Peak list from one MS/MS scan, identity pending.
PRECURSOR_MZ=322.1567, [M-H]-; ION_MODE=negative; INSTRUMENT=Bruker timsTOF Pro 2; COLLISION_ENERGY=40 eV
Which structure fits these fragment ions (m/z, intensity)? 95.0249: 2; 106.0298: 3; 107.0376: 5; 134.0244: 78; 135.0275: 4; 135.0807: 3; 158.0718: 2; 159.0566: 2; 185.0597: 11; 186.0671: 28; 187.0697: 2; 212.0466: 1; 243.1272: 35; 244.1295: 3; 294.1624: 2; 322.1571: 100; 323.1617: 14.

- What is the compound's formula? C19H21N3O2
- Elucidated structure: O=C(CC1CC2CCC1C2)Nc1ccc(Oc2cnccn2)cc1
- Name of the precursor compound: 2-{bicyclo[2.2.1]heptan-2-yl}-N-[4-(pyrazin-2-yloxy)phenyl]acetamide
